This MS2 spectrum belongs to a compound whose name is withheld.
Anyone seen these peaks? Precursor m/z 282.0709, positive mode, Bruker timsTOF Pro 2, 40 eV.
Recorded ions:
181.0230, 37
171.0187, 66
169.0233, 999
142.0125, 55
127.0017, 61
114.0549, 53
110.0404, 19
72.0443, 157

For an [M+H]+ ion, the uncharged species has mass 282.0709 - 1.0073 = 281.0636 Da.
A 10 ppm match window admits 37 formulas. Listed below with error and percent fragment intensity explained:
C12H12FN3O2S +0.7 ppm, 100%
C10H14F2NO4P +2.7 ppm, 96%
C9H10F3N3O4 +4.6 ppm, 95%
C10H17FNO3PS -5.2 ppm, 95%
The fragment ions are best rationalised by C12H12FN3O2S (delta +0.7 ppm, RDBE 8).
Fragment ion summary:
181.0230 C8H6FN2S+, loss of C4H7NO2
169.0233 C7H6FN2S+, loss of C5H7NO2
114.0549 C5H8NO2+, loss of C7H5FN2S
72.0443 C3H6NO+, loss of C9H7FN2OS
Cleavage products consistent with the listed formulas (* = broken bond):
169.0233 *Nc1nc2ccc(F)cc2s1
114.0549 *C(=O)CCNC(C)=O
72.0443 *CNC(C)=O
The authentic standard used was 3-acetamido-N-(6-fluoro-1,3-benzothiazol-2-yl)propanamide, C12H12FN3O2S, SMILES s1c(NC(=O)CCNC(C)=O)nc2ccc(F)cc12.
